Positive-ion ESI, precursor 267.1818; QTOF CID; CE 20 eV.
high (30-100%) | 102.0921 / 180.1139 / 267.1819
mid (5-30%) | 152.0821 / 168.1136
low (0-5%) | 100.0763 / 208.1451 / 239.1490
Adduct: [M+H]+
What's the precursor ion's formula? C13H23N4O2+
The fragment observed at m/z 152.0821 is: C7H10N3O+
What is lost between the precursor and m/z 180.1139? C4H9NO
Which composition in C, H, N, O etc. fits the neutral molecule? C13H22N4O2
From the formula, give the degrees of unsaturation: 5
Annotated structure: CCOc1cc(N2CCCN(CCO)CC2)ncn1
